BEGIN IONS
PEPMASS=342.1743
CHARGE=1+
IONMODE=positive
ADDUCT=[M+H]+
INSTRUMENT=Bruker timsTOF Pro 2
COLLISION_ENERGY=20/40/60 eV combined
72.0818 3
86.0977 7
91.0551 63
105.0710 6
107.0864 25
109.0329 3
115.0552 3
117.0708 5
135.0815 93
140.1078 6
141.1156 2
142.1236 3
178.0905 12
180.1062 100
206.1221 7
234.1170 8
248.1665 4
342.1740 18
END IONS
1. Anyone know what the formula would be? C17H27NO4S
2. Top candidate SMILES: CCN(C(=O)C(C)Oc1ccc(C)cc1)C(C)CS(=O)(=O)CC
